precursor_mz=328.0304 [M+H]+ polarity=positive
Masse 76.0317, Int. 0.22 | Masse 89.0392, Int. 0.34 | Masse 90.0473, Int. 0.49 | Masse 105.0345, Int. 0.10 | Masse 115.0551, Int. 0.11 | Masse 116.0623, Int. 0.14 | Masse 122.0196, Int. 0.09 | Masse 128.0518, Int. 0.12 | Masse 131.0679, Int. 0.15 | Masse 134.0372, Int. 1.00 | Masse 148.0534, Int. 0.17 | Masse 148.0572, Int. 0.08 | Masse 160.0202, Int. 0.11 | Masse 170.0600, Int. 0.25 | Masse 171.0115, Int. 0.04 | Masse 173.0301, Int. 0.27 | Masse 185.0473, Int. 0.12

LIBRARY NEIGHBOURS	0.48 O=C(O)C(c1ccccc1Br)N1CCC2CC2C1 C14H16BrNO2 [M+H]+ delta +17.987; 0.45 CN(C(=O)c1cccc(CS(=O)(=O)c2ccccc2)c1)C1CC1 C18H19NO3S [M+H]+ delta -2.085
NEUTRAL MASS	327.0235
FORMULA	C13H13NO5S2
SMILES	c1(C(=O)OC)ccc(S(=O)(=O)Nc2ccsc2)cc1OC
INSTRUMENT	Bruker timsTOF Pro 2
COLLISION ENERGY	60 eV
CCS	254.2
